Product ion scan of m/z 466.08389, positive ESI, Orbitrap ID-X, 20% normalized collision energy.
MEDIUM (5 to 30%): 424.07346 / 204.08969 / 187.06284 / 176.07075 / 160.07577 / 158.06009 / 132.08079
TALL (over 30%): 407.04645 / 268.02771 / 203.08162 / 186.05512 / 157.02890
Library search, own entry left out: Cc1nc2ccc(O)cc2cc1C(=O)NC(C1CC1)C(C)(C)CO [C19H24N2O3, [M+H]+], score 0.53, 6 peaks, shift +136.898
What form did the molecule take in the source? [M+H]+
Top-ranked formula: C20H20ClN3O6S
Connectivity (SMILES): c1c(-c2c(C)noc2NC(C)=O)ccc(OC)c1S(=O)(=O)Nc1cc(Cl)ccc1OC
Library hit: N-(4-{3-[(5-CHLORO-2-METHOXYPHENYL)SULFAMOYL]-4-METHOXYPHENYL}-3-METHYL-1,2-OXAZOL-5-YL)ACETAMIDE
